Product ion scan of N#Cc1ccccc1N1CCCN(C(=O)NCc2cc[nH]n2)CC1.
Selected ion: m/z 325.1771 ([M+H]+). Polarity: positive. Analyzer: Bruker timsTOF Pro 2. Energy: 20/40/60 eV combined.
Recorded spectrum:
>30%: 202.1347 [C12H16N3+]
5-30%: 145.0765 [C9H9N2+] 200.0825 [C11H10N3O+] 228.1138 [C13H14N3O+] 131.0611 [C8H7N2+] 159.0915 [C10H11N2+] 81.0454 [C4H5N2+] 200.1189 [C12H14N3+]
<5%: 325.1782 [C17H21N6O+] 174.1032 [C10H12N3+] 172.0884 [C10H10N3+]
CCS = 173.1
